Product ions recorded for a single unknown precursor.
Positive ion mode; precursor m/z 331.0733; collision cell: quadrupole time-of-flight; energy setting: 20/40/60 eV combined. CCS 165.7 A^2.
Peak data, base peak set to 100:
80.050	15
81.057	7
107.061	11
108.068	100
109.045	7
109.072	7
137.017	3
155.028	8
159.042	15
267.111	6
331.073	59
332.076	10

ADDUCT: [M+H]+
FORMULA: C14H13F3N2O2S
SMILES: Cc1ncccc1NS(=O)(=O)Cc1ccccc1C(F)(F)F
